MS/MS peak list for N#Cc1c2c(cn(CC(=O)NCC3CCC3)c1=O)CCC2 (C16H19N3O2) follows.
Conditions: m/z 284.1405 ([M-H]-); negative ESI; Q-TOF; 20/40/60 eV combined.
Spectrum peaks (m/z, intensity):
+, <5%: 256.110 [C14H14N3O2-] 173.073 [C10H9N2O-] 102.035 [C7H4N-]
++, 5-30%: 199.052 [C11H7N2O2-] 171.057 [C10H7N2O-] 158.049 [C9H6N2O-]
+++, >30%: 284.141 [C16H18N3O2-] 157.041 [C9H5N2O-]
